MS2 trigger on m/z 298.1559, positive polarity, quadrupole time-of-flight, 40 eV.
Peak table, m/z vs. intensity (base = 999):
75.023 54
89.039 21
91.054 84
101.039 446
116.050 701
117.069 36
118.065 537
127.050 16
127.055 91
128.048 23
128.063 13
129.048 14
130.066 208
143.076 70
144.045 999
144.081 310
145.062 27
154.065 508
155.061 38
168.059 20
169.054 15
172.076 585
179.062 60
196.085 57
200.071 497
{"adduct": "[M+H]+", "neutral_mass": "297.1477", "formula": "C17H19N3O2", "precursor_ion": "C17H20N3O2+", "smiles": "C#Cc1cccc(NC(=O)CCc2nc(C(C)(C)C)no2)c1", "name": "3-(3-tert-butyl-1,2,4-oxadiazol-5-yl)-N-(3-ethynylphenyl)propanamide"}
